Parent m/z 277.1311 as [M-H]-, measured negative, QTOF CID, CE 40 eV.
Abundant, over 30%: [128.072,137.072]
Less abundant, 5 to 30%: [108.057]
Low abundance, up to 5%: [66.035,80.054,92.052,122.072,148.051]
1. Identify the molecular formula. C13H18N4O3
2. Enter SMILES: O=C(O)C1CCCN(C(=O)Cn2cc(C3CC3)nn2)C1
